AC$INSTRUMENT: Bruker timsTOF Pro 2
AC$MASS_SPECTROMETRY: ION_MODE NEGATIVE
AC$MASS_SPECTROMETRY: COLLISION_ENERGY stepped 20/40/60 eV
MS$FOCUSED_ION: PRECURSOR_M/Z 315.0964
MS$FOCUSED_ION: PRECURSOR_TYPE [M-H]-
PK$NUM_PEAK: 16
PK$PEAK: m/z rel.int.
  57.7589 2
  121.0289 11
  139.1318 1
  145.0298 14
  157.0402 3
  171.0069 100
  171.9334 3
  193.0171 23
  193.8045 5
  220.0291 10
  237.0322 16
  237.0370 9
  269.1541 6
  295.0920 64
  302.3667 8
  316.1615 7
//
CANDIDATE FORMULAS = C10H21ClN2O7 (-0.2 ppm), C14H15F3N2O3 (+0.6 ppm), C16H19ClF2O2 (-1.5 ppm), C8H16F3N6O2P (+3.9 ppm), C12H15ClF2N6 (+7.0 ppm); 61 CHNOPSFCl formulas within 10 ppm
FORMULA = C14H15F3N2O3
FRAGMENTS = 295.0920 C14H13F2N2O3-; 171.0069 C8H2F3O-; 121.0289 C7H5O2-
NAME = (2S,4S)-4-methoxy-1-[2-(2,4,5-trifluorophenyl)acetyl]pyrrolidine-2-carboxamide
SMILES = COC1CC(C(N)=O)N(C(=O)Cc2cc(F)c(F)cc2F)C1
